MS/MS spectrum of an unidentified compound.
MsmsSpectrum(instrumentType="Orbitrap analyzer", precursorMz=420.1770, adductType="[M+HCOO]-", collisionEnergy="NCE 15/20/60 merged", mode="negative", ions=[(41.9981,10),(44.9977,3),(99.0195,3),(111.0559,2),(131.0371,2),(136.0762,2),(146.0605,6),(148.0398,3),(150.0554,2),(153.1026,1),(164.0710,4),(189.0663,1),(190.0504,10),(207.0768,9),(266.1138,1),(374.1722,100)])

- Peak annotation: 374.1722 C19H24N3O5-; 207.0768 C10H11N2O3-; 190.0504 C10H8NO3-; 146.0605 C9H8NO-; 41.9981 CNO-
- Formula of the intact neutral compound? C19H25N3O5
- Compute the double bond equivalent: 9
- Which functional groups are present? amide; lactam; methoxy; benzene ring
- Deduced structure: COc1cccc(C(=O)NCC(=O)NC2CCC(=O)NC2C2CCCO2)c1
